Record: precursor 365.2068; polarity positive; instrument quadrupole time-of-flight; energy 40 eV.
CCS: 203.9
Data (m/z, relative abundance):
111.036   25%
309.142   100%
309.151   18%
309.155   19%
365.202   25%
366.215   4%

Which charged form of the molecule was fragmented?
[M+Na]+
State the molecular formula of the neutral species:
C18H26N6O
Annotation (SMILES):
CC(C)(C)n1nc(C(=O)Nc2nnc(C3CCCC3)[nH]2)cc1C1CC1
